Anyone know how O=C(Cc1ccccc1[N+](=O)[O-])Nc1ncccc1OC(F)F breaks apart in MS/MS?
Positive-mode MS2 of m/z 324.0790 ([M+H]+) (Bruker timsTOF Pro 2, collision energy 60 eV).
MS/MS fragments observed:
mz,intensity,formula
65.0390,4,
66.0341,7,C4H4N+
77.0385,13,C6H5+
78.0464,96,
91.0294,8,C5H3N2+
92.0493,3,C6H6N+
93.0449,100,C5H5N2+
94.0289,53,C5H4NO+
105.0340,6,C7H5O+
110.0474,4,C5H6N2O+
111.0556,36,C5H7N2O+
119.0244,3,C6H3N2O+
121.0400,21,C6H5N2O+
136.0399,11,C7H6NO2+
137.0352,15,
161.0525,7,C6H7F2N2O+
Collision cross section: 163.3
